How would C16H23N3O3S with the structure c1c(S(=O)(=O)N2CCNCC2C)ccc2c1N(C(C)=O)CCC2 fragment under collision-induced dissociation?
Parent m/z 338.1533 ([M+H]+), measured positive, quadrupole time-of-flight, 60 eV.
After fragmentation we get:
Mz 85.0768 Int 100; Mz 132.0813 Int 21; Mz 146.0604 Int 20; Mz 174.0917 Int 13; Mz 117.0578 Int 11; Mz 99.0924 Int 9; Mz 70.0660 Int 5; Mz 105.0705 Int 5; Mz 118.0652 Int 5; Mz 84.0689 Int 4; Mz 104.0499 Int 4; Mz 131.0731 Int 4; Mz 130.0657 Int 3; Mz 91.0551 Int 2
